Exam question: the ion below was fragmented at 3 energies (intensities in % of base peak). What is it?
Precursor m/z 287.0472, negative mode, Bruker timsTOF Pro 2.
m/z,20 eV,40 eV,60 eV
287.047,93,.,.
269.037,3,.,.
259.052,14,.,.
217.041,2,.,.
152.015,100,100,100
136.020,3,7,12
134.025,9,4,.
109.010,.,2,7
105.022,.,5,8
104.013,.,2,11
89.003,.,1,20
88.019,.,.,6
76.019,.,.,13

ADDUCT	[M-H]-
FRAGMENTS	259.052 C13H8FN2O3-, 152.015 C7H3FNO2-, 136.020 C7H3FNO-, 104.013 C6H2NO-, 89.003 C6HO-, 76.019 C5H2N-
FORMULA	C14H9FN2O4
SMILES	O=C(Nc1cc(F)ccc1O)c1ncoc1-c1ccco1
